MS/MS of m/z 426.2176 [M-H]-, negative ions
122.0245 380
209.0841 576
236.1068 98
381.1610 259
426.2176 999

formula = C27H29N3O2
fragments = 381.1610 C25H21N2O2-, 236.1068 C16H14NO-, 209.0841 C14H11NO-
name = Mozavaptan
smiles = Cc1ccccc1C(=O)Nc1ccc(C(=O)N2CCCC(N(C)C)c3ccccc32)cc1
instrument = Orbitrap ID-X
collision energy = stepped or merged NCE 20/45/60
